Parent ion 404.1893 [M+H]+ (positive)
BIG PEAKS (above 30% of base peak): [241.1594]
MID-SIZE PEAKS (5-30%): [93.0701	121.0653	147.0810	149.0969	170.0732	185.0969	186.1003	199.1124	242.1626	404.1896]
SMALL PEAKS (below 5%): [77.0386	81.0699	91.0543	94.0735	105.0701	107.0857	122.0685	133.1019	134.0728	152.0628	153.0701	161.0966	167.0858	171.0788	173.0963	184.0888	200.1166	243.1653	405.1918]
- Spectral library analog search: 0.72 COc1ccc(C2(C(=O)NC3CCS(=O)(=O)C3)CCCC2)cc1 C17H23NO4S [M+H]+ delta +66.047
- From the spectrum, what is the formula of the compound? C22H29NO4S
- Note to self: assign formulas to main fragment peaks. 241.1594 C17H21O+, 199.1124 C14H15O+, 185.0969 C13H13O+, 121.0653 C8H9O+, 93.0701 C7H9+
- Structurally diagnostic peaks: 77.0386 = phenyl
- Functional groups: amide; sulfone; methoxy; benzene ring
- Compound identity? N-(1,1-dioxo-1lambda6-thiolan-3-yl)-3-(4-methoxyphenyl)adamantane-1-carboxamide
- Putative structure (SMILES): COc1ccc(C23CC4CC(CC(C(=O)NC5CCS(=O)(=O)C5)(C4)C2)C3)cc1
- Instrument: Bruker timsTOF Pro 2
- Energy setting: 20/40/60 eV combined
- CCS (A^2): 201.7
